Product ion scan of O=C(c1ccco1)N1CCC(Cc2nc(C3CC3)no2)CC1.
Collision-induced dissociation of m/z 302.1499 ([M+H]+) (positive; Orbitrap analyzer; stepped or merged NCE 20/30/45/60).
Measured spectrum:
over 30%: [95.0124 [C5H3O2+]; 302.1504 [C16H20N3O3+]]
5 to 30%: [176.0706 [C10H10NO2+]; 234.1240 [C12H16N3O2+]]
up to 5%: [83.0488 [C5H7O+]]
